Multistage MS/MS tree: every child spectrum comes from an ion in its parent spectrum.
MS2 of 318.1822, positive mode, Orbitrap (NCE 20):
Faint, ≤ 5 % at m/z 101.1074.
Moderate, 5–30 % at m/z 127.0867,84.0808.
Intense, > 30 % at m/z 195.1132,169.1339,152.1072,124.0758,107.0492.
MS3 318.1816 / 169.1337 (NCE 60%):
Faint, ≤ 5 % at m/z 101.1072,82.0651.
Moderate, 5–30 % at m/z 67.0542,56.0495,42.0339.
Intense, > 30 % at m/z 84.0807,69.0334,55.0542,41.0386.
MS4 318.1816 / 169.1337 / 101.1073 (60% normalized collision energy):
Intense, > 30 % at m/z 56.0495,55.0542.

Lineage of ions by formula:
C17H24N3O3+, minus C8H7NO2 gives C9H17N2O+, minus C4H4O gives C5H13N2+
{"adduct": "[M+H]+", "formula": "C17H23N3O3", "smiles": "O=C(NCc1cccc(O)c1)NC1CCN(C(=O)C2CC2)CC1"}
